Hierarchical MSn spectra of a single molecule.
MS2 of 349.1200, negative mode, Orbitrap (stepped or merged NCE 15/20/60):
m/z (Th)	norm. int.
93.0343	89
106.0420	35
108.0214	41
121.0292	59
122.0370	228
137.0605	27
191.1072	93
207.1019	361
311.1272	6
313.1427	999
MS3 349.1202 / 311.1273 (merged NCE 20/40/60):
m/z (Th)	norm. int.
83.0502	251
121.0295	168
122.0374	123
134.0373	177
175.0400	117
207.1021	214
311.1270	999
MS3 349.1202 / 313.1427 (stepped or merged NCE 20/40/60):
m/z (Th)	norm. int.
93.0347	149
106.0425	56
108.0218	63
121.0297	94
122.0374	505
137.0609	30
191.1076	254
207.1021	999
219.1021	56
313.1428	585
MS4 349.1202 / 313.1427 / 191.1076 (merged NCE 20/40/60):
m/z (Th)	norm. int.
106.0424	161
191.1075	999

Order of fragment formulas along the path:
C19H22ClO4-, minus ClH3 gives C19H19O4-
C19H22ClO4-, minus ClH gives C19H21O4-, minus C7H6O2 gives C12H15O2-
ADDUCT: [M+Cl]-
FORMULA: C19H22O4
NAME: 1-(3,4-dihydroxyphenyl)-7-(4-hydroxyphenyl)heptan-3-one
SMILES: O=C(CCCCc1ccc(O)cc1)CCc1ccc(O)c(O)c1
